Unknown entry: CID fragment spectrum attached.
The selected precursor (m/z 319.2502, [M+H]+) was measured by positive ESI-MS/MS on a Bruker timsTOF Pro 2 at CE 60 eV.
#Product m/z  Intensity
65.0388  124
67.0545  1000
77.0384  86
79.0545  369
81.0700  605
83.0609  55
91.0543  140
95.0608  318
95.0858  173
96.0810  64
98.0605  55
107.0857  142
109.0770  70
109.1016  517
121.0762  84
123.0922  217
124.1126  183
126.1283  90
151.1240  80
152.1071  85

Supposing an [M+H]+ ion, M works out to 319.2502 - 1.0073 = 318.2429 Da.
Neutral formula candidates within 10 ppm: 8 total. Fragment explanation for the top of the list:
C15H31FN4O2 -0.6 ppm, 65%
C18H30N4O +3.0 ppm, 100%
C11H27FN10 +7.9 ppm, 92%
Most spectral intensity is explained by C18H30N4O; it sits at +3.0 ppm with RDBE 6.
So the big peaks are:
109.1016 C8H13+, loss of C10H18N4O
95.0608 C5H7N2+, loss of C13H24N2O
81.0700 C6H9+, loss of C12H22N4O
79.0545 C6H7+, loss of C12H24N4O
67.0545 C5H7+, loss of C13H24N4O
Match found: C18H30N4O / N(CC(c1ccnn1C)C(C)C)C(=O)N1CCC2(CCCC2)C1
